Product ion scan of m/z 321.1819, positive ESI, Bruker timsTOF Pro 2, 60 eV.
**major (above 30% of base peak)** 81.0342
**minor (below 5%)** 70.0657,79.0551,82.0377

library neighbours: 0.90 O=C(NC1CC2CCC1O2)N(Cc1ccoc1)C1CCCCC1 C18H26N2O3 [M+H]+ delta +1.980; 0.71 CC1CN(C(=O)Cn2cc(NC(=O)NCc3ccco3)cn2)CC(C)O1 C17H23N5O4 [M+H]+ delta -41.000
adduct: [M+H]+
formula: C17H24N2O4
fragments: 81.0342 C5H5O+
rdbe: 7
smiles: O=C(NC1CC2CCC1O2)N(Cc1ccco1)CC1CCCO1
